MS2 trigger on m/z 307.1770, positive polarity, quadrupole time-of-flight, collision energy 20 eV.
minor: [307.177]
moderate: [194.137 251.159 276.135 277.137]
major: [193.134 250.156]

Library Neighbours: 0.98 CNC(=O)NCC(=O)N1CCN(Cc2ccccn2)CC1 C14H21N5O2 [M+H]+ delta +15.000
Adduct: [M+H]+
Formula: C15H22N4O3
Fragments: 276.135 C14H18N3O3+; 250.156 C13H20N3O2+; 193.134 C11H17N2O+
Neutral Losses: CH5N (methylamine) to 276.135
Smiles: c1(N2CCN(C(=O)CNC(=O)NC)CC2)cccc(OC)c1
